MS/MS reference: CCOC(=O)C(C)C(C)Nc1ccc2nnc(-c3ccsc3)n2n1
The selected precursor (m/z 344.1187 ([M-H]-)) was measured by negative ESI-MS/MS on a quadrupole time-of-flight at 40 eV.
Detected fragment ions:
101.061 | 12 = C5H9O2-; 173.017 | 8; 188.029 | 24; 200.028 | 14; 201.024 | 35 = C9H5N4S-; 215.039 | 9 = C10H7N4S-; 216.036 | 10 = C9H6N5S-; 242.051 | 100 = C11H8N5S-
CCS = 180.2
